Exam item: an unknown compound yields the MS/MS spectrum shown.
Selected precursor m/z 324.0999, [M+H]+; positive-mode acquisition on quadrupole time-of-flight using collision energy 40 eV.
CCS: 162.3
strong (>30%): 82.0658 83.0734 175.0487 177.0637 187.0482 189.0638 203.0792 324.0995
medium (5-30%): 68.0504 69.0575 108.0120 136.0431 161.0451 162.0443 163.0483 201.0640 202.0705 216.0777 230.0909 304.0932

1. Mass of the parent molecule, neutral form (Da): 323.0915
2. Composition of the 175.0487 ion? C7H6F3N2+
3. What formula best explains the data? C12H16F3N3O2S
4. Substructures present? aniline nitrogen; sulfonamide; pyridine; trifluoromethyl
5. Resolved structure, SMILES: CS(=O)(=O)N1CCCN(c2ccc(C(F)(F)F)cn2)CC1
